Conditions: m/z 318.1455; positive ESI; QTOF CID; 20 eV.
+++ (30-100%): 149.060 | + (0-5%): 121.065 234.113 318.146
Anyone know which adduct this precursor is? [M+H]+. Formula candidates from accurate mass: C9H19N9O2S (-0.1 ppm), C9H16F5N7 (-1.6 ppm), C16H19N3O4 (+2.1 ppm), C10H21F2N3O6 (-5.1 ppm), C16H20ClN5 (-7.9 ppm); 41 CHNOPSFCl formulas within 10 ppm. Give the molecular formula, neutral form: C16H19N3O4. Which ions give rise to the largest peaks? 149.060 C9H9O2+. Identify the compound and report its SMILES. CCOc1cccc(C(=O)N2CCOCC2c2nnc(C)o2)c1.
